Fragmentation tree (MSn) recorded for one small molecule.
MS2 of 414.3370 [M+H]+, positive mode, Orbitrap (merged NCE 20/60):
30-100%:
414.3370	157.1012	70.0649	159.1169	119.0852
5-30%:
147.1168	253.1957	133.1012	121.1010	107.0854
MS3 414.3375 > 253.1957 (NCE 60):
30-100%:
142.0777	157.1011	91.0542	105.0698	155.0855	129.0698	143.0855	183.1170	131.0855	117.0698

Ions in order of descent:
C27H44NO2+ -(C8H19NO2)-> C19H25+
Question: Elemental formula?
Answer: C27H43NO2
Question: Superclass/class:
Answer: Lipids and lipid-like molecules > Steroids and steroid derivatives > Steroidal alkaloids
Question: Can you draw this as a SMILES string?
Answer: C1CC(C)CNC12OC1CC3C4CC=C5CC(O)CCC5(C)C4CCC3(C)C1C2C
Question: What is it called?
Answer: solasodine
